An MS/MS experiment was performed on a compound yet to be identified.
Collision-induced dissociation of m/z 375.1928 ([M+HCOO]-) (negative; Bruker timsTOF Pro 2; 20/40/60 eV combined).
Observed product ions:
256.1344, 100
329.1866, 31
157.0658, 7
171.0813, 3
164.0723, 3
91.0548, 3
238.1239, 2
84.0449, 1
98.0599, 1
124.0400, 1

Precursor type [M+HCOO]-; M(neutral) = 375.1928 - 44.9982 = 330.1946 Da.
Elemental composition C19H26N2O3 (+0.8 ppm, RDBE 8), picked from 25 formulas within 10 ppm.
Annotated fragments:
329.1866 C19H25N2O3-, loss of formic acid from the adduct (CH2O2)
256.1344 C16H18NO2-, loss of C4H9NO3
171.0813 C12H11O-, loss of C8H16N2O4
157.0658 C11H9O-, loss of C9H18N2O4
Proposed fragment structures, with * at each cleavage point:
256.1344 *C1(O)CCCN(C(=O)CCC=Cc2ccccc2)C1
157.0658 *C(=O)CCC=Cc1ccccc1
Taken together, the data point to OC1(CC(=O)NC)CCCN(C(=O)CCC=Cc2ccccc2)C1 (C19H26N2O3).
Because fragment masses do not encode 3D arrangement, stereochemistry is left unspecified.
